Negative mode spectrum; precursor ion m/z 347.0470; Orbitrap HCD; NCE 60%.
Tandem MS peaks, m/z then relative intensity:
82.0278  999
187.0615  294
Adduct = [M-H]-
Candidate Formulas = C16H14Cl2N4O (-0.5 ppm), C22H8N2O3 (+2.3 ppm), C14H9F5N2O3 (+2.7 ppm); 66 CHNOPSFCl formulas within 5 ppm
Formula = C16H14Cl2N4O
Fragments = 82.0278 C2H2N4-
Smiles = O(Cc1ccc(Cl)cc1Cl)c1cccc(CNc2ncn[nH]2)c1
Name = N-{3-[(2,4-dichlorobenzyl)oxy]benzyl}-1H-1,2,4-triazol-3-amine
